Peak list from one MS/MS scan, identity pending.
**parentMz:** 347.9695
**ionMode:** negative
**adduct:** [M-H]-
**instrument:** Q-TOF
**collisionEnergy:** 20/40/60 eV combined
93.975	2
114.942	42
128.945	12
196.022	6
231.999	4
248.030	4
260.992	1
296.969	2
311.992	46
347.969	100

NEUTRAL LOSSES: ClH (hydrogen chloride) to 311.992
FORMULA: C13H13Cl2NO2S2
RDBE: 7
GROUPS: aniline nitrogen; sulfonamide; benzene ring; thiophene; aryl chloride
SMILES: CC(C)c1ccccc1NS(=O)(=O)c1cc(Cl)sc1Cl
